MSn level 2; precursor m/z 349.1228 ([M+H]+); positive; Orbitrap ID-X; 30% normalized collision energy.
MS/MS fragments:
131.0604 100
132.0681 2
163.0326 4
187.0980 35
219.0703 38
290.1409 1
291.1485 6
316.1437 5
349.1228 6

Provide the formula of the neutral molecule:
C18H16N6S
Detected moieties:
thioether; benzene ring; imidazole
2D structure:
CCn1c2ccccc2n2c(SCc3nc4ccccc4[nH]3)nnc12
